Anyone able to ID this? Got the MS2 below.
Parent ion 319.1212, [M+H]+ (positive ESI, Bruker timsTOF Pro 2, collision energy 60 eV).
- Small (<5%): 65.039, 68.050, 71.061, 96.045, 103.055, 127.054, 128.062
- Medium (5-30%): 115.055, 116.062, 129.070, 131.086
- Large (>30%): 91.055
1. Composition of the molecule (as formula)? C17H19ClN2O2
2. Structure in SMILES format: Cc1noc(Cl)c1CC(=O)N(C)C1CCc2ccccc2C1
